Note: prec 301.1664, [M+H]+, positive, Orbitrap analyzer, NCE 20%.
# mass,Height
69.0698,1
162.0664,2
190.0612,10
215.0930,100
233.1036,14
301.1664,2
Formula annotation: C16H20N4O2. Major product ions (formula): 233.1036 C11H13N4O2+; 215.0930 C11H11N4O+. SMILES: CCC1(C)COCCN1C(=O)c1cc(-n2cccn2)ccn1.
